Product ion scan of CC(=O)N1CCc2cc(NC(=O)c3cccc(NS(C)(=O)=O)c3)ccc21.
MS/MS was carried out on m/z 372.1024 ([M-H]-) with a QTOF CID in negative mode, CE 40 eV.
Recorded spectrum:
MAJOR [> 30 %]: 252.115 [C15H14N3O-] / 266.107 [C16H14N2O2-] / 293.118 [C17H15N3O2-] / 294.124 [C17H16N3O2-] / 330.093 [C16H16N3O3S-] / 372.105 [C18H18N3O4S-]. MODERATE [5–30 %]: 76.971 [CHO2S-] / 91.043 [C6H5N-] / 250.099 [C15H12N3O-] / 251.107 / 265.098 [C16H13N2O2-] / 278.093 [C16H12N3O2-] / 292.109 [C17H14N3O2-]. MINOR [≤ 5 %]: 159.057 [C9H7N2O-] / 201.068 [C11H9N2O2-] / 306.125.
Ion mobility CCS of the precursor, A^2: 199.2
